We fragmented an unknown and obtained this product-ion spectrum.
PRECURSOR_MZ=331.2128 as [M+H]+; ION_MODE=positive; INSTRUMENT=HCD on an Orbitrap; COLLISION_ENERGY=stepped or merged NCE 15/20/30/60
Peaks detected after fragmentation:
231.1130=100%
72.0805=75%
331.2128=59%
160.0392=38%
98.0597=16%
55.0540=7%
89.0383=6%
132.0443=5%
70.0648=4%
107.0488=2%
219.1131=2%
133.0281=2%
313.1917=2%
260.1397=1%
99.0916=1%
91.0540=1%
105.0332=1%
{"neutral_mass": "330.2056", "precursor_ion": "C18H27N4O2+", "diagnostic_ions": "70.0648 = pyrrolinium (proline/pyrrolidine immonium)", "formula": "C18H26N4O2", "groups": "amide; tertiary amine; urea; benzene ring; piperazine; pyrrolidine", "smiles": "CN1CCN(C(=O)c2ccc(CNC(=O)N3CCCC3)cc2)CC1"}
